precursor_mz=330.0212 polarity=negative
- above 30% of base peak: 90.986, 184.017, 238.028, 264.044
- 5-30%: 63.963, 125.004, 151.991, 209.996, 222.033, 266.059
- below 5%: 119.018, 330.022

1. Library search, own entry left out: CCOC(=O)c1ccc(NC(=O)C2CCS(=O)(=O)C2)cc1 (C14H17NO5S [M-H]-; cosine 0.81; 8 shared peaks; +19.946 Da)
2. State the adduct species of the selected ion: [M-H]-
3. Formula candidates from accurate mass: C13H14ClNO5S (+1.1 ppm), C12H12ClFN3O3P (-1.2 ppm), C16H7F2NO5 (-2.3 ppm), C17H5F4NO2 (+8.6 ppm), C17H14ClNS2 (+8.6 ppm); 96 CHNOPSFCl formulas within 10 ppm
4. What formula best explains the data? C13H14ClNO5S
5. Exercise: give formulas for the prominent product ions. 266.059 C13H13ClNO3-; 264.044 C13H11ClNO3-; 238.028 C11H9ClNO3-; 184.017 C8H7ClNO2-; 90.986 C2H3O2S-
6. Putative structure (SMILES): COC(=O)c1cc(NC(=O)C2CCS(=O)(=O)C2)ccc1Cl
7. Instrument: Bruker timsTOF Pro 2
8. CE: 40 eV
9. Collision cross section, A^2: 176.8
